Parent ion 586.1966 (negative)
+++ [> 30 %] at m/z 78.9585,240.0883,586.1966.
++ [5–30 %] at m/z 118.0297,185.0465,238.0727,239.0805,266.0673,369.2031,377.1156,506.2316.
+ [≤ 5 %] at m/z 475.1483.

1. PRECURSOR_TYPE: [M-H]-
2. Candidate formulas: C35H32ClF2NO3 (0.0 ppm), C23H37F3N3O7PS (-0.5 ppm), C26H31FN7O6P (-3.2 ppm), C20H36ClF6N7S2 (-4.7 ppm); 307 CHNOPSFCl formulas within 5 ppm
3. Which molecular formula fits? C26H31FN7O6P
4. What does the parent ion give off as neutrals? HO3P (metaphosphoric acid) to 506.2316
5. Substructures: amide; tertiary amine; phosphate; benzene ring; pyrazole; pyrimidine; aryl fluoride
6. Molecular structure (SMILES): CCN(CCCOc1ccc2c(Nc3cc(CC(=O)Nc4cccc(F)c4)[nH]n3)ncnc2c1)CCOP(=O)(O)O
7. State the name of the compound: Barasertib
8. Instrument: Orbitrap ID-X, MSn scans merged into one pseudo-MS2
9. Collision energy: merged NCE 20/40/45/60
